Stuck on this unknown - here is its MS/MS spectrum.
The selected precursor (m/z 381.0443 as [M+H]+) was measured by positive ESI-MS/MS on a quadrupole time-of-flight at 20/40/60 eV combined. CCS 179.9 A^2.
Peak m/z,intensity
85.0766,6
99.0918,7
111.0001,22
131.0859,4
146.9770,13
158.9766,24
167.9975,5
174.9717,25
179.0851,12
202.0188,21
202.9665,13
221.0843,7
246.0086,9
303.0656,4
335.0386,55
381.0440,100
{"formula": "C14H18Cl2N2O4S", "groups": "carboxylic acid, tertiary amine, sulfonamide, benzene ring, piperazine, aryl chloride", "smiles": "CC1CN(C(C(=O)O)c2cccc(Cl)c2Cl)CCN1S(C)(=O)=O", "name": "2-(2,3-dichlorophenyl)-2-[(3R)-4-methanesulfonyl-3-methylpiperazin-1-yl]acetic acid"}
